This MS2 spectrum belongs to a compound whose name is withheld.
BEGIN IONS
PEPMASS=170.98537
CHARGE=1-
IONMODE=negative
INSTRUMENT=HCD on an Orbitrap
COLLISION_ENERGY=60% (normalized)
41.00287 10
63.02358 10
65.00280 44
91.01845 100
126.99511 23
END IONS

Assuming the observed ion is [M-H]-, M is 170.98537 + 1.0073 = 171.9926 Da.
Of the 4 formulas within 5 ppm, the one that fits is C7H5ClO3 (-0.4 ppm, RDBE 5).
Can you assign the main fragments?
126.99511 C6H4ClO-, loss of carbon dioxide (CO2)
91.01845 C6H3O-, loss of CHClO2
63.02358 C5H3-, loss of C2HClO3
Observed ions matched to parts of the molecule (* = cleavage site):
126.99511 *c1ccc(Cl)cc1O
91.01845 *c1ccc(*)c(O)c1
What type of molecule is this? Benzenoids > Benzene and substituted derivatives > Benzoic acids and derivatives
Annotated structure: 4-Chlorosalicylic acid (C7H5ClO3), O=C(O)c1ccc(Cl)cc1O
